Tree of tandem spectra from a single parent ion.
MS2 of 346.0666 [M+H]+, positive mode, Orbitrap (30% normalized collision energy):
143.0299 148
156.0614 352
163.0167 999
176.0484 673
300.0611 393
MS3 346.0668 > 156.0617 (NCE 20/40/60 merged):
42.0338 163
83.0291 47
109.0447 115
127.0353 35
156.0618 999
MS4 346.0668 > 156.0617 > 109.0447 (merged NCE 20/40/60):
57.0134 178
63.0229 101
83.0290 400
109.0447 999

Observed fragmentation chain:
C13H14F2N3O4S+ -(C5H6N2O4S)-> C8H8F2N+ -(CH2FN)-> C7H6F+
1. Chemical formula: C13H13F2N3O4S
2. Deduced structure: CN(C(C(=O)O)c1c(F)cccc1F)S(=O)(=O)c1cn(C)cn1
